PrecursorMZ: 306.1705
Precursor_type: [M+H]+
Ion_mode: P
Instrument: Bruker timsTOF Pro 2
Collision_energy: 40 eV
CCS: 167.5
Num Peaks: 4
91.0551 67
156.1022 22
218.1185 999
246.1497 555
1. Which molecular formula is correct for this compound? C17H23NO4
2. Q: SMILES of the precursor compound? CCOC(=O)C1CCCN(C(=O)C(OC)c2ccccc2)C1
